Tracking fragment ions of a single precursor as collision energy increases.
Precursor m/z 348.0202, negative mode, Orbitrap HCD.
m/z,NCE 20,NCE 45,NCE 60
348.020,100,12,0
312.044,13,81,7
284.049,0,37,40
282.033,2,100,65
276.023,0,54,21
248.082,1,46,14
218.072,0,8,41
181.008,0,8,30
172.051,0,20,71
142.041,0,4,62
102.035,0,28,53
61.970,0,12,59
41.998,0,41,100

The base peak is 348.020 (C15H11ClN3O3S-) when the collision energy is low and 41.998 (CNO-) when it is high.
Adduct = [M-H]-
Fragments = 312.044 C15H10N3O3S-; 284.049 C14H10N3O2S-; 282.033 C14H8N3O2S-; 248.082 C15H10N3O-; 218.072 C14H8N3-; 181.008 C7H5N2O2S-; 172.051 C9H6N3O-; 142.041 C8H4N3-
Formula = C15H12ClN3O3S
Smiles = O=C(CCl)Nc1cccc(NC2=NS(=O)(=O)c3ccccc32)c1
